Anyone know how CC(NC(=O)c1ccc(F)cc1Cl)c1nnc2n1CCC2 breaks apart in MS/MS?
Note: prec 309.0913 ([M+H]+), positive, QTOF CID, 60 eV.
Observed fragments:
strong (>30%): 128.991 156.988
medium (5-30%): 82.040 108.056 108.984 110.072 136.088
Collision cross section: 169.1
